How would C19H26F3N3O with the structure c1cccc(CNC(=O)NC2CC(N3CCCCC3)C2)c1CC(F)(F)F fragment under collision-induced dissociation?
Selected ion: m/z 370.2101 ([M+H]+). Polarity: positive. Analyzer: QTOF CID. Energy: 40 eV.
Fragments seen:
370.2094: 16 / 285.1207: 8 / 181.1341: 59 / 173.0577: 23 / 155.1546: 13 / 153.0507: 5 / 138.1282: 100 / 112.1124: 7 / 86.0964: 12 / 84.0807: 6 / 70.0651: 64
Collision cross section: 190.8
